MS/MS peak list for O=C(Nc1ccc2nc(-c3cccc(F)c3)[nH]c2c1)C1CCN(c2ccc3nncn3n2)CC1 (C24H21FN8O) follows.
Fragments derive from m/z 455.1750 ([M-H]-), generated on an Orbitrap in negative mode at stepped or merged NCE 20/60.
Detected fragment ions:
- Tall, >30%: 225.070,226.078,455.175
- Medium, 5-30%: 119.036,134.047,252.058,280.089,335.132
- Short, <5%: 198.059
